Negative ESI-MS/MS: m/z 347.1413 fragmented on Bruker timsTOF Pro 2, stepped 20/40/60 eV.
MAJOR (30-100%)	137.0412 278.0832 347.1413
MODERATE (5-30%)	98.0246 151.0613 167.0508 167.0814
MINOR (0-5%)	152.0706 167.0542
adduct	[M-H]-
candidate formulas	C18H21FN2O4 (+0.1 ppm), C11H18F6N6 (-3.3 ppm), C8H20ClF3N10 (-7.8 ppm), C13H27F2O6P (-7.9 ppm); 67 CHNOPSFCl formulas within 10 ppm
formula	C18H21FN2O4
rdbe	9
smiles	O=C(NCCc1cc(F)cc2c1OCOC2)C1CC(=O)N(C2CC2)C1
